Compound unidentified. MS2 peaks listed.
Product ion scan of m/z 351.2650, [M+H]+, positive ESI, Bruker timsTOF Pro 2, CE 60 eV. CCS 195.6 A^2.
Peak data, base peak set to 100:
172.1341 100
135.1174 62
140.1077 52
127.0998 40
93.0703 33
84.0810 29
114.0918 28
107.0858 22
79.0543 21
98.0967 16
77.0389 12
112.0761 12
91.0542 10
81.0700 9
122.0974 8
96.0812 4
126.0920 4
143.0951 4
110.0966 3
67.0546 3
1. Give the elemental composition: C20H34N2O3
2. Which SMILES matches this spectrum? COCC1CN(C(C)C(=O)NC23CC4CC(CC(C4)C2)C3)CC(C)O1
